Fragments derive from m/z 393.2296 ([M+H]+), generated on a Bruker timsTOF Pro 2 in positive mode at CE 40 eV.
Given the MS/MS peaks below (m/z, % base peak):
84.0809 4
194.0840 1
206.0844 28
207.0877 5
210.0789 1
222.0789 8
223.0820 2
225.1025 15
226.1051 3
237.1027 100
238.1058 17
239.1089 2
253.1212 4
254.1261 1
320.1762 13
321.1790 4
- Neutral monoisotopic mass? 392.2212
- Give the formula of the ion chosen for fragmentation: C23H29N4O2+
- List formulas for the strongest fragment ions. 320.1762 C20H22N3O+, 237.1027 C15H13N2O+, 225.1025 C14H13N2O+, 222.0789 C14H10N2O+, 206.0844 C14H10N2+
- Formula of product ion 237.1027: C15H13N2O+
- Identify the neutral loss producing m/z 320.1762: C3H7NO
- Molecular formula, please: C23H28N4O2
- Double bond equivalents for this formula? 12
- Please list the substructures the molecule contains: amide, methoxy, secondary amine, benzene ring, imidazole
- Which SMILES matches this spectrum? CCNC(=O)C1(NCc2nc3ccccc3n2-c2ccc(OC)cc2)CCCC1
